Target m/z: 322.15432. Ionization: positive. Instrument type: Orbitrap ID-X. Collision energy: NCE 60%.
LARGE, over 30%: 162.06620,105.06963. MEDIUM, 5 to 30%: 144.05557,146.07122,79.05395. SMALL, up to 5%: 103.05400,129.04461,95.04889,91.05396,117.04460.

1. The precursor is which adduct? [M+H]+
2. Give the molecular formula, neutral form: C19H19N3O2
3. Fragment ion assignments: 162.06620 C8H8N3O+; 146.07122 C8H8N3+; 144.05557 C8H6N3+; 105.06963 C8H9+; 79.05395 C6H7+
4. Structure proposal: c1(C(C)Nc2nc(C(=O)OCC)nc3ccccc23)ccccc1
